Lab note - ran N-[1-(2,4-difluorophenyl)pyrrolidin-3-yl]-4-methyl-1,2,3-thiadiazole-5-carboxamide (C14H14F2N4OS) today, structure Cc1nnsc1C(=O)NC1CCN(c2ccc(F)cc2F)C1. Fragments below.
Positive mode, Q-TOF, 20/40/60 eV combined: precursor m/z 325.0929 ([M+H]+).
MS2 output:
{"mz_values": [98.991,140.031,142.047,180.063,182.078,197.089,225.084,297.087], "intensity_values": [35,79,63,55,100,37,24,60]}
